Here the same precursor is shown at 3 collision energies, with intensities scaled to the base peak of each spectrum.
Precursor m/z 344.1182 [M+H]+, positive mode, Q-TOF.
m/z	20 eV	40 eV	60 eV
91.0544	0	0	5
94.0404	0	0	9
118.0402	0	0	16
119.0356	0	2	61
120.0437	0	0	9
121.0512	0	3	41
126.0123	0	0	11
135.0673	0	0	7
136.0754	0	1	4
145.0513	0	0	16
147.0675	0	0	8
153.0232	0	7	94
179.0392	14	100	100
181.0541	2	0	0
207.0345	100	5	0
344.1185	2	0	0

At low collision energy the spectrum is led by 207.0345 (C8H7N4OS+); at high energy, 179.0392 (C7H7N4S+) takes over.
Fragments	207.0345 C8H7N4OS+; 179.0392 C7H7N4S+; 153.0232 C5H5N4S+; 121.0512 C5H5N4+; 119.0356 C5H3N4+
Formula	C16H17N5O2S
Smiles	CCOc1ccccc1NC(=O)C(C)Sc1ncnc2[nH]cnc12
Name	N-(2-ethoxyphenyl)-2-(9H-purin-6-ylsulfanyl)propanamide
